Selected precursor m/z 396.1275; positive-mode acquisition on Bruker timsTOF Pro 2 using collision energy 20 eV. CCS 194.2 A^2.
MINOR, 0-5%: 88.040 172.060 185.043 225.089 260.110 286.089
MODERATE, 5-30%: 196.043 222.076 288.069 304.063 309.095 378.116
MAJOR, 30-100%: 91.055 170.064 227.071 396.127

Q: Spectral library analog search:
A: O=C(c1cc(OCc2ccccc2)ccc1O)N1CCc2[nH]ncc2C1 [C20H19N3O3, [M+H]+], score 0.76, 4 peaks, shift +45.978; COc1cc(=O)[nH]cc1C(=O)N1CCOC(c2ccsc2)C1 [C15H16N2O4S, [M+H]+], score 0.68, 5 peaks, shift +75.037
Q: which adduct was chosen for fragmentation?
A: [M+H]+
Q: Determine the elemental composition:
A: C22H21NO4S
Q: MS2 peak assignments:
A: 378.116 C22H20NO3S+, 304.063 C15H14NO4S+, 288.069 C15H14NO3S+, 227.071 C14H11O3+, 222.076 C11H12NO4+, 196.043 C9H10NO2S+, 170.064 C8H12NOS+, 91.055 C7H7+
Q: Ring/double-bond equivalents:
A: 13
Q: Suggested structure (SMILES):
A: O=C(c1cc(OCc2ccccc2)ccc1O)N1CCOC(c2ccsc2)C1
